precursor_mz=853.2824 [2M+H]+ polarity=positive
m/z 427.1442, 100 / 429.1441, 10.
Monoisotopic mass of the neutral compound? 426.1362
MolecularFormula: C21H22N4O4S
MS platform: Bruker timsTOF Pro 2
Energy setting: 20 eV
CCS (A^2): 280.7
